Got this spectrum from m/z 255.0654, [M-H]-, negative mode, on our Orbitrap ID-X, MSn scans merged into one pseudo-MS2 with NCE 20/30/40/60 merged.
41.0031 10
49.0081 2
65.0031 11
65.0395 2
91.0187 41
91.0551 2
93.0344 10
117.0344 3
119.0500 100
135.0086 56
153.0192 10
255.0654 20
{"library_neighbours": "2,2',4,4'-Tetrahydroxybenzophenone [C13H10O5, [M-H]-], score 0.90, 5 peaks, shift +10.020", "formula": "C15H12O4", "fragments": "135.0086 C7H3O3-; 119.0500 C8H7O-; 91.0187 C6H3O-", "np_class": "Shikimates and Phenylpropanoids / Flavonoids", "groups": "ketone; phenol; benzene ring", "smiles": "O=C1CC(c2ccc(O)cc2)Oc2cc(O)ccc21", "name": "Liquiritigenin", "reported_from": "Glycyrrhiza uralensis, Glycyrrhiza glabra, Pterocarpus marsupium, Glycyrrhiza inflata and others"}
